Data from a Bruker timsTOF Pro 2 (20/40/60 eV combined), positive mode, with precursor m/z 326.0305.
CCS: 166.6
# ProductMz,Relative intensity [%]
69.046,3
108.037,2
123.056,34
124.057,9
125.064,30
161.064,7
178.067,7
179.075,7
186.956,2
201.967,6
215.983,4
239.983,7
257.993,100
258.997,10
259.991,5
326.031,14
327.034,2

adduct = [M+H]+
formula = C13H13BrFN3O
smiles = Cc1cc(F)c(Br)cc1NC(=O)CCn1cccn1
